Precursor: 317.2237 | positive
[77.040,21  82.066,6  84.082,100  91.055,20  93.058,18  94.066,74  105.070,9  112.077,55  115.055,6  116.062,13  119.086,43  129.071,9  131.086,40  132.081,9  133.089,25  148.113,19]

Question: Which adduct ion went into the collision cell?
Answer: [M+H]+
Question: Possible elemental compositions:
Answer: C16H29FN2O3 (+0.6 ppm), C17H33O3P (-1.0 ppm), C19H28N2O2 (+4.3 ppm), C16H32N2O2S (-6.4 ppm), C12H25FN8O (+9.1 ppm); 13 CHNOPSFCl formulas within 10 ppm
Question: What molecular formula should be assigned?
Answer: C19H28N2O2
Question: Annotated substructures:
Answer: amide; secondary amine; benzene ring; piperidine; morpholine
Question: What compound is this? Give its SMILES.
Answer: Cc1ccc(C)c(C2CN(C(=O)C3CCNCC3)C(C)CO2)c1
Question: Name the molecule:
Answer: 2-(2,5-dimethylphenyl)-5-methyl-4-(piperidine-4-carbonyl)morpholine
Question: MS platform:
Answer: Bruker timsTOF Pro 2
Question: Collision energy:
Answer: 60 eV
